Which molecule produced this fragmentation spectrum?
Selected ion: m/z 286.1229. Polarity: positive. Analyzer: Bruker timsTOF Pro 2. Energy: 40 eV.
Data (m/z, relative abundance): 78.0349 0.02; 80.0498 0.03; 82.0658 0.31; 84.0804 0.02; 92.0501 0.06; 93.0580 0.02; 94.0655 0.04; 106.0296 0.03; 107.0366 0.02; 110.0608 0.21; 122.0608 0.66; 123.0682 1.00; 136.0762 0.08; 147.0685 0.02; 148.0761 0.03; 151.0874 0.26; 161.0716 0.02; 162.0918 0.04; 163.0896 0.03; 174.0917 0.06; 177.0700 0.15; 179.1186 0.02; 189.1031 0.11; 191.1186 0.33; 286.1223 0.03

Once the [M+H]+ adduct is accounted for, M = 286.1229 - 1.0073 = 285.1156 Da.
Even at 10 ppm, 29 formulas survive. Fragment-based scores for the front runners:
C7H14F3N7O2 -1.7 ppm, 100%
C10H13F2N7O +2.3 ppm, 100%
C12H19N3O3S +3.2 ppm, 100%
C10H16FN7S -5.5 ppm, 100%
Coverage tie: C12H19N3O3S and C7H14F3N7O2. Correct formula C12H19N3O3S, mass error +3.2 ppm, RDBE 5.
What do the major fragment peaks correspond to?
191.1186 C11H15N2O+, loss of CH5NO2S
177.0700 C6H13N2O2S+, loss of C6H7NO
151.0874 C8H11N2O+, loss of C4H9NO2S
123.0682 C7H9NO+, loss of C5H11N2O2S
122.0608 C7H8NO+, loss of C5H12N2O2S
110.0608 C6H8NO+, loss of C6H12N2O2S
82.0658 C5H8N+, loss of C7H12N2O3S
Which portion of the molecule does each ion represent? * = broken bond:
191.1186 *C1CCN(Cc2cc(OC)ccn2)C1
177.0700 *CN1CCC(S(=O)(=O)NC)C1
123.0682 *Cc1cc(OC)ccn1
122.0608 *Cc1cc(OC)ccn1
It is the C12H19N3O3S compound drawn as CNS(=O)(=O)C1CCN(Cc2cc(OC)ccn2)C1.
